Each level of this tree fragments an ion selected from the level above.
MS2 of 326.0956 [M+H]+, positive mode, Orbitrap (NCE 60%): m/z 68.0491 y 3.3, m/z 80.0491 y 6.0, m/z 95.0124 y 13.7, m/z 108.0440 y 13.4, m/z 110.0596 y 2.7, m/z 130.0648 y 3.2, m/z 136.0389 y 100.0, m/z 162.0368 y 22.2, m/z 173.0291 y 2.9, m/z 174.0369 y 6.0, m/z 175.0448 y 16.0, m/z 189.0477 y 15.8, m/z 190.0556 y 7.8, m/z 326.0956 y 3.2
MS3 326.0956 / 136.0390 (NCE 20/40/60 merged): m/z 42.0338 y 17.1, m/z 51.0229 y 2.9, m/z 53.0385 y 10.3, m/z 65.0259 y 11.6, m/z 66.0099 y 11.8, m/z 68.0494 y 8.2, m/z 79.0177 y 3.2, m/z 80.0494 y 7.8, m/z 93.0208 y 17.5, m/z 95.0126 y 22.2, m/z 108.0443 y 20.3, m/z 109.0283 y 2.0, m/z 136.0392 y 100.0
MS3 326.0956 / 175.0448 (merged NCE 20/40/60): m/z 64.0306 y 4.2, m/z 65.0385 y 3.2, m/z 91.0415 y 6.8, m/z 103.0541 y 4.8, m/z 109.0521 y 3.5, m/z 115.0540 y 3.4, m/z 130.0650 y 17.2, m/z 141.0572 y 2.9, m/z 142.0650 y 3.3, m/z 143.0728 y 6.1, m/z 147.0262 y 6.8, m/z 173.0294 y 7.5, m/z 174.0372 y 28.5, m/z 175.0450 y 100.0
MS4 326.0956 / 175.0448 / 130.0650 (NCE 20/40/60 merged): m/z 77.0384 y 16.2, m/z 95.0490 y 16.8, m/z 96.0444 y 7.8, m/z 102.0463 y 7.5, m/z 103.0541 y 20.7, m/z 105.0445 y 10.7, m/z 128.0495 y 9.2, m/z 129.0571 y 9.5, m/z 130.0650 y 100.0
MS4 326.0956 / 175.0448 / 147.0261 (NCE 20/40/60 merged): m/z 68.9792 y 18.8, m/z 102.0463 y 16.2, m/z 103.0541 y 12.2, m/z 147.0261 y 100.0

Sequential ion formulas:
C17H16N3O2S+, minus C10H10N2S gives C7H6NO2+
C17H16N3O2S+, minus C7H7N2O2 gives C10H9NS+, minus CHS gives C9H8N+
C17H16N3O2S+, minus C7H7N2O2 gives C10H9NS+, minus CH2N gives C9H7S+
formula	C17H15N3O2S
smiles	COc1ccc(C(=O)NCc2ccnc(-c3cccs3)c2)cn1
name	6-methoxy-N-((2-(thiophen-2-yl)pyridin-4-yl)methyl)nicotinamide
